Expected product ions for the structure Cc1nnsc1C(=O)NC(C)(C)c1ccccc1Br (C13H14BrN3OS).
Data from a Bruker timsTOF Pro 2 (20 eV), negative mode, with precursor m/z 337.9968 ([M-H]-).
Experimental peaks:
{70.9971, 100};
{78.9195, 70} [Br-];
{337.9964, 41} [C13H13BrN3OS-];
{309.9918, 10}
Ion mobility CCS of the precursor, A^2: 166.1
